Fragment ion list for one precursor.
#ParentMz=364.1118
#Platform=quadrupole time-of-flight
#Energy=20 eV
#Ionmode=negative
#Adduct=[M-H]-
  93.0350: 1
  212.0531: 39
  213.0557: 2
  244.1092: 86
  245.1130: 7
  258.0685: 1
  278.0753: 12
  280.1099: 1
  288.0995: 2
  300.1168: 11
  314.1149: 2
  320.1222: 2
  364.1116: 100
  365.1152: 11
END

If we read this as [M-H]-, the neutral should be 364.1118 + 1.0073 = 365.1191 Da.
Candidate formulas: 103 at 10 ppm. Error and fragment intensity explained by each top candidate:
C10H17F2N9O2S -0.9 ppm, 94%
C19H21ClFNO3 -0.9 ppm, 94%
C17H17F2N3O4 +1.0 ppm, 94%
C12H15N9O5 -1.5 ppm, 94%
C12H18ClF2N7O2 +3.3 ppm, 94%
Coverage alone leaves C17H17F2N3O4 and C12H15N9O5 tied. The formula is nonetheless C17H17F2N3O4 (+1.0 ppm, RDBE 10).
My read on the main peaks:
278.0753 C13H10F2N3O2-, loss of C4H6O2
244.1092 C13H14N3O2-, loss of C4H2F2O2
212.0531 C10H8F2NO2-, loss of C7H8N2O2
Substructure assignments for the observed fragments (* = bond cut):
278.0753 *n1ccc(NC(=O)c2ccc(OC3CC3(F)F)cc2)n1
244.1092 *Oc1ccc(C(=O)Nc2ccn(C(*)(C)C)n2)cc1
212.0531 *NC(=O)c1ccc(OC2CC2(F)F)cc1
ID: N(C(=O)c1ccc(OC2CC2(F)F)cc1)c1ccn(C(C)(C)C(=O)O)n1  FORMULA: C17H17F2N3O4
